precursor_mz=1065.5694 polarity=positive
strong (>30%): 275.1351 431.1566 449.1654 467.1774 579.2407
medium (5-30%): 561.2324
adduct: [M+H]+
neutral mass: 1064.5641
formula: C50H80N8O17
instrument: Orbitrap ID-X
collision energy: 15% (normalized)
